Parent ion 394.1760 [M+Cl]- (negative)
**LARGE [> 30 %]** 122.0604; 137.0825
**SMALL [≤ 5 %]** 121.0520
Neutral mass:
359.2070
Q: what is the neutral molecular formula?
C17H25N7O2
What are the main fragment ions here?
137.0825 C6H9N4-; 122.0604 C7H8NO-
List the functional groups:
urea; pyrazole; pyrimidine
Top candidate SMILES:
CCn1cc(C2OCCCC2NC(=O)Nc2cnc(N(C)C)nc2)cn1
Instrument:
Bruker timsTOF Pro 2
Collision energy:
60 eV
CCS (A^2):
198.9
